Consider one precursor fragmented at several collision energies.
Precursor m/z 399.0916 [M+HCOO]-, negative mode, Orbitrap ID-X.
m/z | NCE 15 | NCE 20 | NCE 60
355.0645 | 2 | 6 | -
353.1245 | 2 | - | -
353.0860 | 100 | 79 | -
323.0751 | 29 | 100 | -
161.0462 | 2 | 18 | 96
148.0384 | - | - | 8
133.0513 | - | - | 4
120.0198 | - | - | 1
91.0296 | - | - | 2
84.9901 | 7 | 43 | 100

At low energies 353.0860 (C15H12F3N4O3-) dominates the spectrum; 84.9901 (CF3O-) does so at high energies.
Question: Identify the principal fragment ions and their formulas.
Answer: 353.0860 C15H12F3N4O3-, 323.0751 C14H10F3N4O2-, 84.9901 CF3O-
Question: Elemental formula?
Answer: C15H13F3N4O3
Question: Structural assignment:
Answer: Cc1noc2ncnc(NC(CO)c3ccccc3OC(F)(F)F)c12
